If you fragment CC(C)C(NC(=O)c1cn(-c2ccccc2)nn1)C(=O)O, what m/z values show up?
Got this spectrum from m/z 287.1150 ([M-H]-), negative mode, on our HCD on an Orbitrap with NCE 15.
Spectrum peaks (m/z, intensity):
**s (above 30% of base peak)** 140.071 215.118
**m (5-30%)** 287.114 [C14H15N4O3-] 96.081 142.050 [C6H8NO3-]
**w (below 5%)** 116.071 [C5H10NO2-]
